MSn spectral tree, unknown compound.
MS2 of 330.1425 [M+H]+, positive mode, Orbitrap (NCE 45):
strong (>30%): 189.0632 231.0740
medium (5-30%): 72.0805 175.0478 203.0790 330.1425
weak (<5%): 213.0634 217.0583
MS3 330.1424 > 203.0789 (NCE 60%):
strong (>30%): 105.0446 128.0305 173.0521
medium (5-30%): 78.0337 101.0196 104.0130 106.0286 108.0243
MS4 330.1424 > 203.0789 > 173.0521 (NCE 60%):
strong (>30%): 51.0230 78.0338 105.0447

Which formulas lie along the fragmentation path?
C15H19F3N3O2+ -(C6H9NO2)-> C9H10F3N2+
{"formula": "C15H18F3N3O2", "smiles": "C(=O)(C1CN(c2cccc(C(F)(F)F)n2)CCO1)N1CCCC1"}
